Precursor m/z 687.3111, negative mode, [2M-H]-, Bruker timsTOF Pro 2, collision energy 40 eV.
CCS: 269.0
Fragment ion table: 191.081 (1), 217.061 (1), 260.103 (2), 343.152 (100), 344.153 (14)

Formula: C16H20N6O3
Smiles: CC(NC(=O)NC(C)c1nncn1C)c1ccc2c(c1)NC(=O)CO2
